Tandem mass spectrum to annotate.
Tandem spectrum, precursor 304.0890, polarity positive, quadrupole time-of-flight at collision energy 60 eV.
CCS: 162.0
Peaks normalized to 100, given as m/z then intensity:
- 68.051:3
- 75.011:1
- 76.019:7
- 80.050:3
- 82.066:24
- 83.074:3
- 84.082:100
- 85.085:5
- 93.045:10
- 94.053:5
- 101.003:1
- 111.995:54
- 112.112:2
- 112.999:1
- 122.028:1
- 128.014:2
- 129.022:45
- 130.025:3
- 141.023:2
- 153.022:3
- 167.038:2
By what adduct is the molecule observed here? [M+H]+. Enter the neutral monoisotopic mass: 303.0808. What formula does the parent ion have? C12H19ClN3O2S+. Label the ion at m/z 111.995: C5H3ClN+. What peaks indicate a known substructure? 84.082 = tetrahydropyridinium (piperidine type). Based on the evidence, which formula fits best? C12H18ClN3O2S. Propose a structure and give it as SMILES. CCS(=O)(=O)N1CCC(Nc2ccc(Cl)cn2)CC1. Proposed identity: 5-chloro-N-[1-(ethanesulfonyl)piperidin-4-yl]pyridin-2-amine.
